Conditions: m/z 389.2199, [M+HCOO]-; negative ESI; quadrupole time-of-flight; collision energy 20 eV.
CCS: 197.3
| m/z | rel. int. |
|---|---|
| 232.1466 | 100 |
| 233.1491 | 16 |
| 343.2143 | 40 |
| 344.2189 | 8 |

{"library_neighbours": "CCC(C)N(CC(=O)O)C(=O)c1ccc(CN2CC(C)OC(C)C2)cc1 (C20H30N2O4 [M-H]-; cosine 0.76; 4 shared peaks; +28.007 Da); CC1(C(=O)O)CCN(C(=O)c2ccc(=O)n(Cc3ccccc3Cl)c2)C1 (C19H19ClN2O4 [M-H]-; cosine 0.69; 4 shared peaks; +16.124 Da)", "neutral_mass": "344.2212", "formula": "C19H28N4O2", "precursor_ion": "C20H29N4O4-", "smiles": "c1cnccc1C(C)NC(=O)C1CCCN(C(=O)NC2CCCC2)C1"}
